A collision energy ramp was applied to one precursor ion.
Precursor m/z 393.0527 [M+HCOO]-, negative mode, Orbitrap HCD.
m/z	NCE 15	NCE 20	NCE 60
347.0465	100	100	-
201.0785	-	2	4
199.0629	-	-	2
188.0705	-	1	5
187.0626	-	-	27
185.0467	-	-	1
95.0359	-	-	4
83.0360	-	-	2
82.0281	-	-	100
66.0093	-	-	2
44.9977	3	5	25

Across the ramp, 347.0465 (C16H13Cl2N4O-) is the base peak at the low end and 82.0281 (C2H2N4-) at the high end.
1. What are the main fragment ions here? 347.0465 C16H13Cl2N4O-, 187.0626 C9H7N4O-, 82.0281 C2H2N4-
2. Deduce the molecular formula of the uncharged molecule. C16H14Cl2N4O
3. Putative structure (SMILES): Clc1ccc(COc2cccc(CNc3ncn[nH]3)c2)c(Cl)c1
